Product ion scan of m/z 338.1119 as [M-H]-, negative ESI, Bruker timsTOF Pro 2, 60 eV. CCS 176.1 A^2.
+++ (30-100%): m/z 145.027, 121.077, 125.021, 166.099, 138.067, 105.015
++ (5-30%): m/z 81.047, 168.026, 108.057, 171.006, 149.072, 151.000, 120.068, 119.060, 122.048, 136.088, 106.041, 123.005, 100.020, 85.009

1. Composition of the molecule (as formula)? C16H16F3N3O2
2. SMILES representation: Cc1c[nH]c(C2(NC(=O)Cc3cc(F)c(F)cc3F)CCOC2)n1
